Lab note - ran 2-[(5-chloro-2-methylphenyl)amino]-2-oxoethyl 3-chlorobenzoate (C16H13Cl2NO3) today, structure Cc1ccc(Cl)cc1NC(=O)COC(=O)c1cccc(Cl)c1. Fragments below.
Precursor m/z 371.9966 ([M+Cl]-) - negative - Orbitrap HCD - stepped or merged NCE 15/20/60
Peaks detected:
#Ion m/z	int	assignment
154.9893	6	C7H4ClO2-
158.9409	31
194.9169	100
248.9272	19
336.0195	8	C16H12Cl2NO3-
